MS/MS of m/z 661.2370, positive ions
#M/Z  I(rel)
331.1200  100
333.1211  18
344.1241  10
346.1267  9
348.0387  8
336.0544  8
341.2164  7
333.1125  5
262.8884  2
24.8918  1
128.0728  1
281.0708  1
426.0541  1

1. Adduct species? [2M+H]+
2. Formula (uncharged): C18H19ClN2O2
3. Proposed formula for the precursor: C36H39Cl2N4O4+
4. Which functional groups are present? alcohol, urea, benzene ring, aryl chloride
5. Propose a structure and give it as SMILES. Cc1cc(CNC(=O)NC2c3ccccc3CC2O)ccc1Cl
6. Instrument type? Bruker timsTOF Pro 2
7. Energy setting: 20 eV
8. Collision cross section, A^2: 243.5
